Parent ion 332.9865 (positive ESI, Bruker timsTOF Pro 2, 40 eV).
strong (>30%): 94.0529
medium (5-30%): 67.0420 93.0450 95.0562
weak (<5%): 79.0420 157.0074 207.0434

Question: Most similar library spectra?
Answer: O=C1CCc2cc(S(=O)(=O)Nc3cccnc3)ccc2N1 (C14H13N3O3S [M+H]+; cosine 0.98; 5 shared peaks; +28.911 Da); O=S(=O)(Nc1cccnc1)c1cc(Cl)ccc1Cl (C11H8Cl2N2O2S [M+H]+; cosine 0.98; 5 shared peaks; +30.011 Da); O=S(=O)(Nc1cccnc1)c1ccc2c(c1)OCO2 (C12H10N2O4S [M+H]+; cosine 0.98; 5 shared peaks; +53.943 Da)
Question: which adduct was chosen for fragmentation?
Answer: [M+H]+
Question: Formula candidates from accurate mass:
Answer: C15H5FO6S (+0.4 ppm), C12H10Cl2N2O3S (+0.9 ppm), C13H2ClF5N2O (+4.9 ppm), C13H2F2N4O3S (-7.1 ppm); 104 CHNOPSFCl formulas within 10 ppm
Question: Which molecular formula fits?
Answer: C12H10Cl2N2O3S
Question: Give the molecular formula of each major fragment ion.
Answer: 94.0529 C5H6N2+; 93.0450 C5H5N2+
Question: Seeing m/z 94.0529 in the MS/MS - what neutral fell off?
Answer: C7H5Cl2O3S
Question: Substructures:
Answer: methoxy, sulfonamide, benzene ring, pyridine, aryl chloride
Question: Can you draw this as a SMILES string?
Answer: COc1c(S(=O)(=O)Nc2cccnc2)ccc(Cl)c1Cl
Question: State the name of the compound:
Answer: 3,4-dichloro-2-methoxy-N-(pyridin-3-yl)benzene-1-sulfonamide
